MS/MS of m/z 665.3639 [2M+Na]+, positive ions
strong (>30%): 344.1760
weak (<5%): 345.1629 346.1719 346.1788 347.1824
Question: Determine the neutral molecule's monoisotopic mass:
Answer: 321.1875
Question: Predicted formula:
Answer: C17H27N3OS
Question: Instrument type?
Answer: Bruker timsTOF Pro 2
Question: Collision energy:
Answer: 20 eV
Question: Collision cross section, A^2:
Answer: 257.1
